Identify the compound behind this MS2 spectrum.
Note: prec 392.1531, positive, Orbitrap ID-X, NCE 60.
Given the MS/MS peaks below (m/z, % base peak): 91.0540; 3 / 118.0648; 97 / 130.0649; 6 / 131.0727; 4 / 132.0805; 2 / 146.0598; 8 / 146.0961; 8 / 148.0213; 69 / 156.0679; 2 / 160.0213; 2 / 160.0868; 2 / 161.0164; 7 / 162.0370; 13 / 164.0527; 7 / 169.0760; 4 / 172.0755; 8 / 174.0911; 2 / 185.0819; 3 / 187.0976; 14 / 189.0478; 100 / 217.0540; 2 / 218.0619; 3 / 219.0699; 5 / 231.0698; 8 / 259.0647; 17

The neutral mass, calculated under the [M+H]+ assumption, is 392.1531 - 1.0073 = 391.1458 Da.
Note: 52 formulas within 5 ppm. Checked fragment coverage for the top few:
C16H21F4N5S +1.1 ppm, 91%
C17H26FNO6S -1.7 ppm, 64%
C21H21N5OS -2.2 ppm, 100%
C15H20F3N5O4 -2.3 ppm, 97%
C13H23ClFN9S -2.9 ppm, 94%
The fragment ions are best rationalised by C21H21N5OS (delta -2.2 ppm, RDBE 14).
My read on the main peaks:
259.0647 C12H11N4OS+, loss of C9H11N
231.0698 C11H11N4S+, loss of C10H11NO
187.0976 C10H11N4+, loss of C11H11NOS
172.0755 C11H10NO+, loss of C10H12N4S
162.0370 C9H8NS+, loss of C12H14N4O
148.0213 C8H6NS+, loss of C13H16N4O
146.0961 C10H12N+, loss of C11H10N4OS
146.0598 C9H8NO+, loss of C12H14N4S
118.0648 C8H8N+, loss of C13H14N4OS
Fragment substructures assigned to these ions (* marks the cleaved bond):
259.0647 *C(=O)CSc1nnc2n1CCN2c1ccccc1
231.0698 *CSc1nnc2n1CCN2c1ccccc1
187.0976 *c1nnc2n1CCN2c1ccccc1
172.0755 *CC(=O)N1CCCc2ccccc21
Conclusion: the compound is O=C(CSc1nnc2n1CCN2c1ccccc1)N1CCCc2ccccc21, formula C21H21N5OS.
